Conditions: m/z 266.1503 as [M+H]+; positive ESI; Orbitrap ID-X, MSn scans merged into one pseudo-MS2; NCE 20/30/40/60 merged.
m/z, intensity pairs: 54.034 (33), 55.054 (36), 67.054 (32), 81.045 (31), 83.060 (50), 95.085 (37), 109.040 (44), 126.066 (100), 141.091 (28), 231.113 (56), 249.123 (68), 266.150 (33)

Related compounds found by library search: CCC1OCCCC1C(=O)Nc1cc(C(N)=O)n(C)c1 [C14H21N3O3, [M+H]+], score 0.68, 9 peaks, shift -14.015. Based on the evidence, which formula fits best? C13H19N3O3. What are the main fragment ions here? 249.123 C13H17N2O3+; 231.113 C13H15N2O2+; 126.066 C5H8N3O+; 109.040 C5H5N2O+; 95.085 C7H11+; 83.060 C4H7N2+; 55.054 C4H7+; 54.034 C3H4N+. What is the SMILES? C1COC(CC)CC1C(=O)Nc1c[nH]c(C(N)=O)c1.
